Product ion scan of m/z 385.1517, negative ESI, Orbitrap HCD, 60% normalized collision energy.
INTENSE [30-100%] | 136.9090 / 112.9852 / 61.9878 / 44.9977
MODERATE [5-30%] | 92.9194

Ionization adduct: [M+HCOO]-
Provide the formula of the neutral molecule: C18H20N4O3
Total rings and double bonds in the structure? 11
SMILES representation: COc1cn(CC(=O)NCc2nc3ccccc3n2C)c(C)cc1=O
